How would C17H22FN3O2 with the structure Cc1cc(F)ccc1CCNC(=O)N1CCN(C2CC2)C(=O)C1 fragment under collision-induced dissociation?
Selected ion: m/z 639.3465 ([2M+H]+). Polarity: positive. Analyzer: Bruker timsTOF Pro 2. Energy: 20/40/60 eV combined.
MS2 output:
320.177 100
141.103 16
139.087 13
137.076 5
113.108 60
96.082 2
84.081 5
Collision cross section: 239.2
